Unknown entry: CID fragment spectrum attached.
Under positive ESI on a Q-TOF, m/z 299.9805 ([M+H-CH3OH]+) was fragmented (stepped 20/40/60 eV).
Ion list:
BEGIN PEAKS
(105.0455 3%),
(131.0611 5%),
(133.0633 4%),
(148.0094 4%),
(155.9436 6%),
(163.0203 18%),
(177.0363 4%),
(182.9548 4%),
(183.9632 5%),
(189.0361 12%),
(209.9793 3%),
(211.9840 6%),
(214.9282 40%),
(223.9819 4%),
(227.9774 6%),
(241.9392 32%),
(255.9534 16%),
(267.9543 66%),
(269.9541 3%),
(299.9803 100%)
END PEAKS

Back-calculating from [M+H-CH3OH]+, 299.9805 + 31.0189 yields a neutral mass of 330.9994 Da.
Allowing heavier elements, C11H14BrN3O2S fits at +1.3 ppm (RDBE 6).
Annotated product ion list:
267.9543 C9H7BrN3S+, loss of methanol (CH4O)
255.9534 C8H7BrN3S+, loss of C2H4O
241.9392 C7H5BrN3S+, loss of C3H6O
189.0361 C9H7N3S+, loss of CH4BrO
148.0094 C7H4N2S+, loss of C3H7BrNO
Bond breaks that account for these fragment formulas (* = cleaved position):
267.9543 *C(*)CSc1nc2cc(Br)c(C)nc2[nH]1
255.9534 *CSc1nc2cc(Br)c(C)nc2[nH]1
241.9392 *Sc1nc2cc(Br)c(C)nc2[nH]1
Output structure COC(CSc1nc2cc(Br)c(C)nc2[nH]1)OC, formula C11H14BrN3O2S.
